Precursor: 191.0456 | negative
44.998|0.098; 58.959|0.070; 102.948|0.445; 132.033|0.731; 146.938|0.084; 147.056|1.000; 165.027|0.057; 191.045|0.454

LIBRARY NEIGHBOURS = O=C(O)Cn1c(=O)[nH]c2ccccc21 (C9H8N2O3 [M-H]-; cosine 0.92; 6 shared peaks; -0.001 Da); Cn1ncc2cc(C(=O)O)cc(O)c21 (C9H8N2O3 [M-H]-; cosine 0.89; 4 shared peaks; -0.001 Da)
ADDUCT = [M-H]-
FORMULA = C9H8N2O3
SMILES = Cn1c(=O)[nH]c2ccc(C(=O)O)cc21
INSTRUMENT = Orbitrap ID-X
COLLISION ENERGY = merged NCE 20/30/60
